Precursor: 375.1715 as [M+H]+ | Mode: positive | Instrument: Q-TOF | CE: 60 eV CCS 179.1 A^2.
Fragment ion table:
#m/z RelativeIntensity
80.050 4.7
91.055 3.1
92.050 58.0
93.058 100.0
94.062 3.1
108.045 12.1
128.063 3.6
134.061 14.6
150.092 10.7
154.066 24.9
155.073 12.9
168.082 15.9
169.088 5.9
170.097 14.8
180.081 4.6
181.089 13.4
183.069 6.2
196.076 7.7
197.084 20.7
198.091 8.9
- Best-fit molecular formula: C23H22N2O3
- What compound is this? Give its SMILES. CC1COc2ccccc2N1C(=O)Cc1cccc(OCc2cccnc2)c1
